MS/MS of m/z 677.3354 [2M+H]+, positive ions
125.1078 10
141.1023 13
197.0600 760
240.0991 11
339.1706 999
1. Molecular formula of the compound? C20H22N2O3
2. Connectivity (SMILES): c1ccccc1Oc1ccccc1C(=O)N1CCN2CC(O)CC2C1
3. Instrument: Bruker timsTOF Pro 2
4. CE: 20/40/60 eV combined
5. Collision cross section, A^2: 260.1
